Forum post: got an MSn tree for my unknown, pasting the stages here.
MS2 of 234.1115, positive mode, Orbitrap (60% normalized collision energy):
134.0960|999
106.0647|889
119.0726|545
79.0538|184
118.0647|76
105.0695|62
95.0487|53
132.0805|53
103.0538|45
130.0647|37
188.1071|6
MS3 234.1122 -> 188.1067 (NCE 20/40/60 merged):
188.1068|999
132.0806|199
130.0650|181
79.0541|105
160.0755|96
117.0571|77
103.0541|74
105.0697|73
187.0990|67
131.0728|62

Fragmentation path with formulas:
C13H16NO3+ -(CH2O2)-> C12H14NO+
Adduct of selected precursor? [M+H]+. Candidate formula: C13H15NO3. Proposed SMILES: CCc1ccccc1N1CC(C(=O)O)CC1=O.
